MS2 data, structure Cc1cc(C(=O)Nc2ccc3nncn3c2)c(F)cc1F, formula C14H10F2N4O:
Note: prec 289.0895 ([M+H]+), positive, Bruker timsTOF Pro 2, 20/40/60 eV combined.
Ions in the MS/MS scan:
M/Z	289.091	155.031	127.036	108.056	136.051	81.046	161.046	107.048	101.020	134.059	107.029	109.040
INTENSITY	1.000	0.320	0.172	0.165	0.081	0.043	0.042	0.036	0.036	0.035	0.035	0.027
annotation	C14H11F2N4O+	C8H5F2O+	C7H5F2+	-	-	-	C7H5N4O+	-	-	C8H8NO+	C7H4F+	-
